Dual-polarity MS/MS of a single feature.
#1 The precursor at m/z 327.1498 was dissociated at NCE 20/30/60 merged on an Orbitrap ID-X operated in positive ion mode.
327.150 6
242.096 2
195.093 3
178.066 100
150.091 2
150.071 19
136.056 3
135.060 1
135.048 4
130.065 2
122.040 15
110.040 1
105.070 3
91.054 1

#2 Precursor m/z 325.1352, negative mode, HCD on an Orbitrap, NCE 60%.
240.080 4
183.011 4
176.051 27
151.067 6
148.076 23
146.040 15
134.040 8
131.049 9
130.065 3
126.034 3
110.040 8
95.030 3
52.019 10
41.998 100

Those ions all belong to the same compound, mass 326.1425 from 327.1498 as [M+H]+, 326.1425 from 325.1352 as [M-H]-.
Q: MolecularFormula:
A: C19H19FN2O2
Q: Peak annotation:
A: from the [M-H]- precursor, 148.076 C9H10NO-, 146.040 C9H5FN-, 131.049 C9H7O-, 52.019 C3H2N-, 41.998 CNO-
Q: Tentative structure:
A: O=C(CCc1ccccc1)NC1CC(=O)N(c2ccc(F)cc2)C1
